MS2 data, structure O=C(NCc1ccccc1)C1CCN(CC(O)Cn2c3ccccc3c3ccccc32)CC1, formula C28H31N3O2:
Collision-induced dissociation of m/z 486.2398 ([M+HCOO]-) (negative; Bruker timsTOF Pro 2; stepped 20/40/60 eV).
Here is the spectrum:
134.0618 (4), 166.0658 (37), 259.1455 (47), 440.2350 (100), 486.2397 (10)
CCS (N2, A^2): 222.3
